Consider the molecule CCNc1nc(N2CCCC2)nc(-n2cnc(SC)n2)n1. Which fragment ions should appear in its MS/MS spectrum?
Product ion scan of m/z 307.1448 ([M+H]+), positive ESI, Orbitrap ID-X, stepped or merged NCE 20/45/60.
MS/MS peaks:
55.0288 (3), 55.0540 (4, C4H7+), 68.0240 (5, C2H2N3+), 96.0553 (5), 97.0757 (26), 114.0117 (3, C3H4N3S+), 122.0710 (22), 191.1039 (4), 192.1243 (22, C9H14N5+), 211.0761 (3), 219.1354 (4), 234.1463 (5), 237.0918 (16), 280.1342 (9), 307.1450 (100, C12H19N8S+)
